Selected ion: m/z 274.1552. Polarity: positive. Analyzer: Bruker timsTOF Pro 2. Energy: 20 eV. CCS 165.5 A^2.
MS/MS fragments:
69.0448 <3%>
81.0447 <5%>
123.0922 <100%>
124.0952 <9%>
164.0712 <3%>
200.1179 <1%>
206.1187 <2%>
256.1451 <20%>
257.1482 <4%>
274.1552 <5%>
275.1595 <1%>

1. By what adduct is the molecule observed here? [M+H]+
2. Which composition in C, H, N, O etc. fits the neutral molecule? C15H19N3O2
3. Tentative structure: Cc1cc(NC(C)CCn2cccn2)cc(C(=O)O)c1
